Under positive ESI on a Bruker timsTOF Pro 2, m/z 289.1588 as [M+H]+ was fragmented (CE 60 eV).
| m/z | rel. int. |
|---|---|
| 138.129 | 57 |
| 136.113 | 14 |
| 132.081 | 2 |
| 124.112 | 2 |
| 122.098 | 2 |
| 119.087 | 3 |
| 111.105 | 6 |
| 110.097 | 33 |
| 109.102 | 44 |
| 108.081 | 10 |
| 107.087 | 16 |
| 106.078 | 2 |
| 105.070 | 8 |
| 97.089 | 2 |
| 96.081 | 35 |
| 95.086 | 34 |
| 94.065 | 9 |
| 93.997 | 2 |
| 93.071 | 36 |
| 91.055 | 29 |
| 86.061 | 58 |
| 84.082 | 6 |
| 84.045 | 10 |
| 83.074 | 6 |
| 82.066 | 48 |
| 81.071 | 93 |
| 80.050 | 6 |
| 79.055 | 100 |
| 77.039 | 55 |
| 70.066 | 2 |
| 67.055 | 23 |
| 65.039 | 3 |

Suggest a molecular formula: C13H24N2O3S. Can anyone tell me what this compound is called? 2-(morpholine-4-sulfonyl)-2-azaspiro[4.5]decane. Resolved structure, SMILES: O=S(=O)(N1CCOCC1)N1CCC2(CCCCC2)C1.
